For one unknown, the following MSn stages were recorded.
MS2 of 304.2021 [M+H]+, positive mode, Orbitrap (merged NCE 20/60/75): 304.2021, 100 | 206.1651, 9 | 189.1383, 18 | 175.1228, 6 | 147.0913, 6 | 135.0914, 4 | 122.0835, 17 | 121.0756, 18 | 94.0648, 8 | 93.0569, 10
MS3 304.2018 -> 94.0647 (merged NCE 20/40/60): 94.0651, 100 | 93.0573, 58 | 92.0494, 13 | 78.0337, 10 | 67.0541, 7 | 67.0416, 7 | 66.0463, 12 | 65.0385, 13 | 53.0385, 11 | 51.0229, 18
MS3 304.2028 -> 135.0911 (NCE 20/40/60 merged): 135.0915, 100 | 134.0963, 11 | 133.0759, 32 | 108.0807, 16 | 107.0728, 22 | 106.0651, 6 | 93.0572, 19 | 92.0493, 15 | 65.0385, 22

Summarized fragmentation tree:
C17H26N3O2+ -(C11H18N2O2)-> C6H8N+
C17H26N3O2+ -(C9H15NO2)-> C8H11N2+
What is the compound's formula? C17H25N3O2. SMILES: Cc1cc(N2CCC(CNC(=O)C3CCOC3)CC2)ccn1.
